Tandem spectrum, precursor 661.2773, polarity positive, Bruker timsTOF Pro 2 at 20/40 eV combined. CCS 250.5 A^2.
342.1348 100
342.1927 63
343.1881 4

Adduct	[2M+Na]+
Formula	C15H18FN5O2
